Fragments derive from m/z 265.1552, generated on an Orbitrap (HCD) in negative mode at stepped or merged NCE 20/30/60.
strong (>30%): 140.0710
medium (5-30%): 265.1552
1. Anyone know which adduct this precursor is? [M-H]-
2. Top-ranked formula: C14H22N2O3
3. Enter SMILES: O=C(O)C1C2CCC(C2)N1C(=O)NC1CCCCC1
